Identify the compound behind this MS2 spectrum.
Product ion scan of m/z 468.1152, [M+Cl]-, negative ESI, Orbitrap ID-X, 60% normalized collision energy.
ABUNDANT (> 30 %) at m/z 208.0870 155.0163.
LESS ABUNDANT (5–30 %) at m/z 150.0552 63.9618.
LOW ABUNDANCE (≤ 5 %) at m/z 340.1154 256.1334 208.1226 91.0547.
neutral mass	433.1460
precursor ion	C24H23ClN3O3S-
fragments	63.9618 O2S-
formula	C24H23N3O3S
rdbe	15
groups	amide, sulfone, benzene ring, imidazole
smiles	Cc1ccc(S(=O)(=O)CCCC(=O)Nc2ccccc2-c2nc3ccccc3[nH]2)cc1
